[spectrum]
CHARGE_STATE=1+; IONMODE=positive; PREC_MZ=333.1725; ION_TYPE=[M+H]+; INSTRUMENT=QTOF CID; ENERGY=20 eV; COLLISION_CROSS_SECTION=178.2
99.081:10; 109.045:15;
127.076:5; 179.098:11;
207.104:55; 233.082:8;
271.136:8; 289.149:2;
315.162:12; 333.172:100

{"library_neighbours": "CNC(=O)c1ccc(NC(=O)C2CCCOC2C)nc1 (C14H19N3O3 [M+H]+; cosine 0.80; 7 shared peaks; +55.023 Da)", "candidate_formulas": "C17H21FN4O2 (+1.1 ppm), C14H25ClF4N2 (+3.0 ppm), C20H20N4O (+4.6 ppm), C12H27F2N2O4P (-7.3 ppm); 41 CHNOPSFCl formulas within 10 ppm", "formula": "C17H21FN4O2", "diagnostic_ions": "109.045 = fluorobenzyl", "smiles": "Cc1c(NC(=O)C2CCCOC2C)nnn1Cc1ccccc1F"}
